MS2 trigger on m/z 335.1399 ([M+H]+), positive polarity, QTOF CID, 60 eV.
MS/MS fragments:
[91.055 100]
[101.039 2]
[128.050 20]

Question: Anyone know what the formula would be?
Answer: C20H18N2O3
Question: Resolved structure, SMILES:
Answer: COC(=O)CN(Cc1ccccc1)C(=O)c1nccc2ccccc12
